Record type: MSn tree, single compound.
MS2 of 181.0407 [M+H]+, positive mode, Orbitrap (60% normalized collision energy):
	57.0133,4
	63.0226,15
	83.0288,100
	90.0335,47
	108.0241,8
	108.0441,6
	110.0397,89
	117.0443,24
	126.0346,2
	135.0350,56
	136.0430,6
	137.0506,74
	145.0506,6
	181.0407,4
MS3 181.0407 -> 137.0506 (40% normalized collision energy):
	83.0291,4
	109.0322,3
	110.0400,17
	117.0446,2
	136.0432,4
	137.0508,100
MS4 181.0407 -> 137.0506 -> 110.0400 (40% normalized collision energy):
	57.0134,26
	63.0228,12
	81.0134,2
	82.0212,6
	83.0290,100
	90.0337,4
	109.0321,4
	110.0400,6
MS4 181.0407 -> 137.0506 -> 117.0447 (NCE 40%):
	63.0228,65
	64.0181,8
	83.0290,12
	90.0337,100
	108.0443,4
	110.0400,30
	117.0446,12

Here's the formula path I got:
C8H6FN2O2+ -(CO2)-> C7H6FN2+ -(CHN)-> C6H5FN+
C8H6FN2O2+ -(CO2)-> C7H6FN2+ -(FH)-> C7H5N2+
Q: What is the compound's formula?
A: C8H5FN2O2
Q: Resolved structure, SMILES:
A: O=C(O)c1cc2nc[nH]c2cc1F
